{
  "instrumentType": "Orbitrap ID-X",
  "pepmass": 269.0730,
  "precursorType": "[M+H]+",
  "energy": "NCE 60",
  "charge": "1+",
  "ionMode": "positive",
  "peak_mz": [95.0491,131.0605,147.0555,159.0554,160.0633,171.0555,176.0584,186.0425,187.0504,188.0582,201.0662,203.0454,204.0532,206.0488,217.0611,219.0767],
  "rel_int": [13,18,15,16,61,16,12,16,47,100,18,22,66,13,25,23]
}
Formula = C12H10F2N2O3
Name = zardaverine
Smiles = COc1cc(-c2ccc(=O)[nH]n2)ccc1OC(F)F
